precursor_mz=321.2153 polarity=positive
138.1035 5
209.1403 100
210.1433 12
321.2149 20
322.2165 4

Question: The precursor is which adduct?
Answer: [M+H]+
Question: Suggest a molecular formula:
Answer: C14H24N8O
Question: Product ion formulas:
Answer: 209.1403 C10H17N4O+, 138.1035 C7H12N3+
Question: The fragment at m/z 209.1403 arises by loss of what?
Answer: C4H8N4
Question: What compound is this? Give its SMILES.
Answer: CCCc1n[nH]c(C2CN(Cc3nnnn3CCC)CCO2)n1
Question: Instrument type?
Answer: Bruker timsTOF Pro 2
Question: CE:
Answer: 20 eV
Question: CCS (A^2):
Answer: 176.8
